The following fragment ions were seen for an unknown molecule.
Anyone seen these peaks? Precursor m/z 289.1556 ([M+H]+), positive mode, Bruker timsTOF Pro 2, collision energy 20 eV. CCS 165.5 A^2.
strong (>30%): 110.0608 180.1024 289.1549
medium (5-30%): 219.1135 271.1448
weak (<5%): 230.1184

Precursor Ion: C16H21N2O3+
Neutral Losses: H2O (water) to 271.1448
Formula: C16H20N2O3
Rdbe: 8
Smiles: Cc1nc(COc2cccc(NC(=O)C(C)C)c2)oc1C
